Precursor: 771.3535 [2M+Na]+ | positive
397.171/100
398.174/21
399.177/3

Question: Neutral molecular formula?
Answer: C18H25F3N2O3
Question: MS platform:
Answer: Bruker timsTOF Pro 2
Question: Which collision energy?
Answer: 40 eV
Question: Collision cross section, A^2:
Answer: 263.3
